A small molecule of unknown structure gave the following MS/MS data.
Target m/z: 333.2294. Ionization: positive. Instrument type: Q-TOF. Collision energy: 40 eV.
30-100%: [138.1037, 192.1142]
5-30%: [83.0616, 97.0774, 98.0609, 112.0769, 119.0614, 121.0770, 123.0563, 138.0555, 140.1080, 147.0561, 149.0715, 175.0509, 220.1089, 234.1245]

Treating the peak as [M+H]+ leaves a neutral of 333.2294 - 1.0073 = 332.2221 Da.
Exam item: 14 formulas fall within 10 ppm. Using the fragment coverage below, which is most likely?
C16H33N2O3P -2.3 ppm, 70%
C18H28N4O2 +2.7 ppm, 100%
C13H29ClN8 +5.3 ppm, 80%
C11H25FN10O +7.3 ppm, 79%
Peak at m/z 98.0609: consistent with C5H8NO+ from C18H28N4O2, impossible for C13H29ClN8.
best_formula=C18H28N4O2 ppm_error=+2.7 rdbe=7
How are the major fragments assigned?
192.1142 C10H14N3O+, loss of C8H15NO
140.1080 C8H14NO+, loss of C10H15N3O
138.1037 C7H12N3+, loss of C11H17NO2
138.0555 C7H8NO2+, loss of C11H21N3
98.0609 C5H8NO+, loss of C13H21N3O
These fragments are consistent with (2S,3S)-N-(cyclopropylmethyl)-1-ethyl-2-(1-methyl-1H-imidazol-2-yl)-5-oxo-N-propylpyrrolidine-3-carboxamide, C18H28N4O2 (CCCN(CC1CC1)C(=O)C1CC(=O)N(CC)C1c1nccn1C).
